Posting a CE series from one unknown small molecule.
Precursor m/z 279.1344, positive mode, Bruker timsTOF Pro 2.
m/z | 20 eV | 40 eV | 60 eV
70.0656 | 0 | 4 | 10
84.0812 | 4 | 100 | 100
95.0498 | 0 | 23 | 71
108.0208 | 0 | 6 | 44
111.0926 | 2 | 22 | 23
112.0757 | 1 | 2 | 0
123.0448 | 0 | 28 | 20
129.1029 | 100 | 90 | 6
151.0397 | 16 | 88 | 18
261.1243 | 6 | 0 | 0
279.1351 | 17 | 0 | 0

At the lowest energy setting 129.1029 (C6H13N2O+) is the base peak; at the highest, 84.0812 (C5H10N+) is.
ADDUCT: [M+H]+
FORMULA: C14H18N2O4
SMILES: COc1ccc(O)c(C(=O)NC2CCCN(C)C2=O)c1
